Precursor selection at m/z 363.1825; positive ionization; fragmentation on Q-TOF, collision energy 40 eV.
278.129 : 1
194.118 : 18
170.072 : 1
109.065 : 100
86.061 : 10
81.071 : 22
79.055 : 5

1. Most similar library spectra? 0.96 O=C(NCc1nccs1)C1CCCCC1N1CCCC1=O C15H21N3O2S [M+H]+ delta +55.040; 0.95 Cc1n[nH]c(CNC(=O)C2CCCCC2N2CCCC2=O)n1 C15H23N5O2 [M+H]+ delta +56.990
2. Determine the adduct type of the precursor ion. [M+H]+
3. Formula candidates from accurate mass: C10H27FN6O5S (+1.3 ppm), C21H22N4O2 (+2.6 ppm), C12H29Cl2FN6O (-3.2 ppm), C19H32Cl2O2 (-7.5 ppm), C13H29F2N2O5P (-8.3 ppm); 65 CHNOPSFCl formulas within 10 ppm
4. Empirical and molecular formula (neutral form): C21H22N4O2
5. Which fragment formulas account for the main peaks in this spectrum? 194.118 C11H16NO2+, 109.065 C7H9O+, 86.061 C4H8NO+, 81.071 C6H9+, 79.055 C6H7+
6. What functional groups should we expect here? amide; lactam; nitrile; benzene ring; pyridine
7. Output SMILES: N#Cc1cc(NC(=O)C2CCCCC2N2CCCC2=O)nc2ccccc12
